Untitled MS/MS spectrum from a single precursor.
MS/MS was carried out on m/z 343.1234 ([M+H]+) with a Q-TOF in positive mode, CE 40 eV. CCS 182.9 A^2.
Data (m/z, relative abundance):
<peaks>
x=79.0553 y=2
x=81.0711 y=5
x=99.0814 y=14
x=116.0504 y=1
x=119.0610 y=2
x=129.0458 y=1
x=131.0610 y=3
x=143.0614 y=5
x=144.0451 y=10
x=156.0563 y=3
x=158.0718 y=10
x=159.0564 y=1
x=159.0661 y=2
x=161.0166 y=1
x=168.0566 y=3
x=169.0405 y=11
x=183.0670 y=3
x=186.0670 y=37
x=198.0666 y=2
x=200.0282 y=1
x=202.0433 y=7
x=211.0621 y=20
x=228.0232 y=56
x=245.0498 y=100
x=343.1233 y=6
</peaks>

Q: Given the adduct [M+H]+, what is the neutral mass? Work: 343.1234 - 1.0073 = 342.1161 Da.
Got 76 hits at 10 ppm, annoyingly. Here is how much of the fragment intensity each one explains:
C15H23N2O3PS -1.7 ppm, 100%
C16H23ClN2O2S -2.2 ppm, 94%
C17H18N4O2S +3.1 ppm, 100%
C16H20ClFN2O3 +4.3 ppm, 100%
C15H20FN2O4P +4.8 ppm, 100%
Tied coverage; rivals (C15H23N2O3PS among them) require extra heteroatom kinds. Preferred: C17H18N4O2S, +3.1 ppm, RDBE 11.
Going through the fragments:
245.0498 C11H9N4OS+, loss of C6H10O
228.0232 C11H6N3OS+, loss of C6H13NO
211.0621 C11H7N4O+, loss of C6H12OS
183.0670 C10H7N4+, loss of C7H12O2S
99.0814 C6H11O+, loss of C11H8N4OS
81.0711 C6H9+, loss of C11H10N4O2S
Substructures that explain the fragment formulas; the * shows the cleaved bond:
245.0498 *Sc1nc2c(cnn2-c2ccccc2)c(=O)[nH]1
211.0621 *c1nc2c(cnn2-c2ccccc2)c(=O)[nH]1
99.0814 *CC1CCOCC1
The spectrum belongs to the C17H18N4O2S compound O=c1[nH]c(SCC2CCOCC2)nc2c1cnn2-c1ccccc1.
